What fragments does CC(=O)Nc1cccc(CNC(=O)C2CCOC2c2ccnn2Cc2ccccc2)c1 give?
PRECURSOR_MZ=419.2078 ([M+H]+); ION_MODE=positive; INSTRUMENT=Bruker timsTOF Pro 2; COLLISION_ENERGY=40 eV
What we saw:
81.0460 6 C4H5N2+
91.0550 100 C7H7+
95.0246 6 C4H3N2O+
95.0609 3 C5H7N2+
106.0660 7 C7H8N+
119.0615 5 C7H7N2+
121.0768 16 C7H9N2+
137.0718 10 C7H9N2O+
139.0876 6 C7H11N2O+
148.0764 53 C9H10NO+
163.0873 3 C9H11N2O+
169.0765 9 C11H9N2+
179.0868 4
196.1129 19 C14H14N+
199.1238 6 C13H15N2+
211.1235 16 C14H15N2+
229.1343 21 C14H17N2O+
238.1241 9
255.1134 3 C15H15N2O2+
